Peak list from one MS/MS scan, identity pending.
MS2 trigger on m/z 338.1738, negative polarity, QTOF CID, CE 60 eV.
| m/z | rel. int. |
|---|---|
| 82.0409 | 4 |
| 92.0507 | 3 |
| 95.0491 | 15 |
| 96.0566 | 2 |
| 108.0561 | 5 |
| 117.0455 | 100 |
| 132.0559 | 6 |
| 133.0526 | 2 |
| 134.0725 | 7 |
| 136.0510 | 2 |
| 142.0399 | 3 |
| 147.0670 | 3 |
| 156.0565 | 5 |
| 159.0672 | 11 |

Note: [M-H]- assumed; M = 338.1738 + 1.0073 = 339.1811 Da.
Got 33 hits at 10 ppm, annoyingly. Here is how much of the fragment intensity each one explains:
C17H21N7O +0.9 ppm, 100%
C14H22FN7O2 -2.4 ppm, 100%
C15H26N5O2P -3.9 ppm, 100%
C17H26FN3OS +8.9 ppm, 100%
C14H25N7OS -9.0 ppm, 100%
Parsimony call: C17H21N7O (+0.9 ppm, RDBE 11) beats C14H22FN7O2, which covers the fragments equally but needs more heteroatom kinds.
Going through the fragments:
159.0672 C8H7N4-, loss of C9H13N3O
156.0565 C9H6N3-, loss of C8H14N4O
134.0725 C7H8N3-, loss of C10H12N4O
132.0559 C7H6N3-, loss of C10H14N4O
117.0455 C7H5N2-, loss of C10H15N5O
108.0561 C5H6N3-, loss of C12H14N4O
95.0491 C6H7O-, loss of C11H13N7
For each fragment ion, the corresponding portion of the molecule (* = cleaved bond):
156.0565 *Cc1ncnn1-c1ccccc1
108.0561 *CC(*)c1nc(C)n[nH]1
Note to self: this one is COC1CC(c2nc(C)n[nH]2)N(Cc2ncnn2-c2ccccc2)C1, C17H21N7O.
